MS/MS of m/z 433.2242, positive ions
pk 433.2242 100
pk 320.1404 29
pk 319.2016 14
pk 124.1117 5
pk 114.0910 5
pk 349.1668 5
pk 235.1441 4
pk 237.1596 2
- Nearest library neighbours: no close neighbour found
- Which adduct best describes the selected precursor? [M+H]+
- Calculate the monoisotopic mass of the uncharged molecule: 432.2173
- Which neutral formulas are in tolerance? C22H29FN4O4 (-0.8 ppm), C16H37ClN4O5S (-0.9 ppm), C21H32F3N2O2P (+3.6 ppm); 64 CHNOPSFCl formulas within 5 ppm
- Which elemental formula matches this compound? C22H29FN4O4
- Compound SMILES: O=C(C1CC(=O)N(C2CCOCC2)C1)N1CC2CCCC2(COc2ncc(F)cn2)C1
- MS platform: Orbitrap ID-X
- Energy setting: NCE 20%
